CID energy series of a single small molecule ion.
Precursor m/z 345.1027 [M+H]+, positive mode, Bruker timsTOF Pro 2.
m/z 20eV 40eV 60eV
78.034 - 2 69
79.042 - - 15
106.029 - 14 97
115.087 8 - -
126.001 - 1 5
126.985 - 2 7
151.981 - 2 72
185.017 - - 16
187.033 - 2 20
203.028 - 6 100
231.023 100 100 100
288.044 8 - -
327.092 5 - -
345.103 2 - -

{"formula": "C16H16N4O3S", "smiles": "O=C(CNC(=O)c1sccc1NC(=O)c1ccncc1)NC1CC1", "name": "N-(2-{[(cyclopropylcarbamoyl)methyl]carbamoyl}thiophen-3-yl)pyridine-4-carboxamide"}
